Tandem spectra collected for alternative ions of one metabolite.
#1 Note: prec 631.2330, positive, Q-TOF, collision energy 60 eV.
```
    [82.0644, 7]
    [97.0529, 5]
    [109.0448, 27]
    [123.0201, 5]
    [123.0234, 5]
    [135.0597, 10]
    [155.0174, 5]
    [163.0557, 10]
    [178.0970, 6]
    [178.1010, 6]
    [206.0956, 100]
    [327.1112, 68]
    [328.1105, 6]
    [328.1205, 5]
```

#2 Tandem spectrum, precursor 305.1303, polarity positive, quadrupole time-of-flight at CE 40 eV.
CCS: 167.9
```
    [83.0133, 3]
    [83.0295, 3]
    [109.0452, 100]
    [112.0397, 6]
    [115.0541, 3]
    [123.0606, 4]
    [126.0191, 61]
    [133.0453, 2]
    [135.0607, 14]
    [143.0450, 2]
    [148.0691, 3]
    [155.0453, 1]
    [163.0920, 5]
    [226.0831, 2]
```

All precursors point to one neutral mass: 304.1219 from 631.2330 as [2M+Na]+; 304.1230 from 305.1303 as [M+H]+.
Deduce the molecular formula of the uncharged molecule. C16H17FN2O3. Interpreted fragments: from the [2M+Na]+ precursor, 163.0557 C10H8FO+; 135.0597 C9H8F+; 109.0448 C7H6F+; 82.0644 C5H8N+. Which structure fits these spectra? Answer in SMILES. O=C(c1cc(CO)on1)N1CCCC1Cc1ccc(F)cc1.
